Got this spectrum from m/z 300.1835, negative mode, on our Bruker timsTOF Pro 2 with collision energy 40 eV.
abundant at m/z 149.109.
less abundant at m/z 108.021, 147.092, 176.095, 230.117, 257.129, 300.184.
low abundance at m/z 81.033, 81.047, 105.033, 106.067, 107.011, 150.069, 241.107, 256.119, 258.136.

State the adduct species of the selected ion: [M-H]-
Identify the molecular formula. C16H23N5O
Note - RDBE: 8
Annotation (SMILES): CC(C)n1cc(NC(=O)c2cc(C3CCCCC3)[nH]n2)cn1
